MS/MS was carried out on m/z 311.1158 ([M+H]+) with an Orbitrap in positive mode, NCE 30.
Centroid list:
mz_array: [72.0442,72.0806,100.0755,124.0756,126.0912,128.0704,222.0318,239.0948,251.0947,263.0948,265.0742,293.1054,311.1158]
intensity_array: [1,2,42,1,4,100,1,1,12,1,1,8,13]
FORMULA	C15H19ClN2O3
SMILES	CCN1CCOC(CC(=O)Nc2ccc(C)c(Cl)c2)C1=O
